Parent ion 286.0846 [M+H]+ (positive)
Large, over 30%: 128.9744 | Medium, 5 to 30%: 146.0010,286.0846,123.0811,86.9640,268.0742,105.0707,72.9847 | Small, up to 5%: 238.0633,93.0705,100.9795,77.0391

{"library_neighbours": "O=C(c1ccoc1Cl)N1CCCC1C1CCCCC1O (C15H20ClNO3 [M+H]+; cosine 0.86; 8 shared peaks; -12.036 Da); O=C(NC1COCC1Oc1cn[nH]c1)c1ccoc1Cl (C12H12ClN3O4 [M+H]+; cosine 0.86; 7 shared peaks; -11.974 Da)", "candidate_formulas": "C12H16FN3S2 (+1.2 ppm), C13H16ClNO4 (+1.9 ppm), C15H7N7 (+3.6 ppm), C9H9F2N7O2 (-4.4 ppm), C8H17Cl2N5O2 (+4.9 ppm); 36 CHNOPSFCl formulas within 10 ppm", "formula": "C13H16ClNO4", "fragments": "146.0010 C5H5ClNO2+; 128.9744 C5H2ClO2+; 123.0811 C8H11O+", "smiles": "O=C(NC1CC(O)C12CCOCC2)c1ccoc1Cl", "name": "2-chloro-N-[(1R,3R)-3-hydroxy-7-oxaspiro[3.5]nonan-1-yl]furan-3-carboxamide", "instrument": "Bruker timsTOF Pro 2", "collision_energy": "stepped 20/40/60 eV", "ccs": "156.4"}
